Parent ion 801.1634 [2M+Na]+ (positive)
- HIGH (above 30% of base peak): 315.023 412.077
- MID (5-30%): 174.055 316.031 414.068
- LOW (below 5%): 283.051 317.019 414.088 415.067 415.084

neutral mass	389.0868
formula	C18H19N3O3S2
instrument	Bruker timsTOF Pro 2
collision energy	60 eV
ccs	259.7
